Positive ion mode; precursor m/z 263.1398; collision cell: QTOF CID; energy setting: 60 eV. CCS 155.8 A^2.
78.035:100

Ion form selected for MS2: [M+H]+. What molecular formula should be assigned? C14H18N2O3. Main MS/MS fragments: 78.035 C5H4N+. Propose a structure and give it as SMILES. N1(C(=O)c2ccccn2)CCCC(CC(=O)O)CC1. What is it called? 2-[1-(pyridine-2-carbonyl)azepan-4-yl]acetic acid.
